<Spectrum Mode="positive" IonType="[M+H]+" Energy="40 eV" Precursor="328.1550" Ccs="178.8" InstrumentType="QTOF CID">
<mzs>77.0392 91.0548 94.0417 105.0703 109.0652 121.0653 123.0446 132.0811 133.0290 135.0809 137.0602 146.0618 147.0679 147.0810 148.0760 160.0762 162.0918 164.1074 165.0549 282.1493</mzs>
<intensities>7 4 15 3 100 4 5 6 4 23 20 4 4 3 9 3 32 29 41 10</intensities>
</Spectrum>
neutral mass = 327.1471
precursor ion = C19H22NO4+
fragments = 165.0549 C9H9O3+, 162.0918 C10H12NO+, 109.0652 C7H9O+
diagnostic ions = 77.0392 = phenyl
formula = C19H21NO4
smiles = COc1cccc(C(C(=O)O)N2CCc3c(cccc3OC)C2)c1
